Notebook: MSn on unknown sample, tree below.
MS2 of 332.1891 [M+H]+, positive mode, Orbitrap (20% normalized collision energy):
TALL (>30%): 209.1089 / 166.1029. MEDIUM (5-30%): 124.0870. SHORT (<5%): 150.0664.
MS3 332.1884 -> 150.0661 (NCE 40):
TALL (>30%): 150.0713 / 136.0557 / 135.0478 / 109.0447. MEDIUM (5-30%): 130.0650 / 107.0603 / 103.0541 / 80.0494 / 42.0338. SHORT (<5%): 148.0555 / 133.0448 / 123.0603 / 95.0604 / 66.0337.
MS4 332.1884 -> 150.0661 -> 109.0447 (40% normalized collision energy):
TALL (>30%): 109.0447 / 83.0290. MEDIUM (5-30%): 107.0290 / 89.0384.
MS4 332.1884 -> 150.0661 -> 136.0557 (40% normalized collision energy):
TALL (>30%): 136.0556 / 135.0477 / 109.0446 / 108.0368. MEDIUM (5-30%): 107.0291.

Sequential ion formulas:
C17H23FN5O+ -(C10H15FN2)-> C7H8N3O+
1. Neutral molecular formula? C17H22FN5O
2. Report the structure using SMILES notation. Cc1nccc(CNC(=O)NC(C)c2cc(F)ccc2N(C)C)n1
3. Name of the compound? 1-{1-[2-(dimethylamino)-5-fluorophenyl]ethyl}-3-[(2-methylpyrimidin-4-yl)methyl]urea
